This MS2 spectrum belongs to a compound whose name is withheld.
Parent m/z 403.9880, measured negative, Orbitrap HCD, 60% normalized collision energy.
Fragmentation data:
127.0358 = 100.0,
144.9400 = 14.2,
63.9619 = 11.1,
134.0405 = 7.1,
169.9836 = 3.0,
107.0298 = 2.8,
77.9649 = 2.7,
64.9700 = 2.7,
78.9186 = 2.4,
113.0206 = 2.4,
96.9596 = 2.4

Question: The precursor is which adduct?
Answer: [M-H]-
Question: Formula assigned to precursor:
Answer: C14H13BrF2N3O2S-
Question: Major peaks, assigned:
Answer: 144.9400 C3H2BrN2-, 127.0358 C7H5F2-, 63.9619 O2S-
Question: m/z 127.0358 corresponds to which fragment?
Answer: C7H5F2-
Question: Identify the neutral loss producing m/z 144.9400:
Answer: C11H11F2NO2S
Question: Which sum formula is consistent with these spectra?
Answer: C14H14BrF2N3O2S
Question: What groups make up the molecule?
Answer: sulfonamide, benzene ring, pyrazole, aryl fluoride, aryl bromide
Question: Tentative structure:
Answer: O=S(=O)(Cc1cc(F)ccc1F)N1CC(Cn2cc(Br)cn2)C1
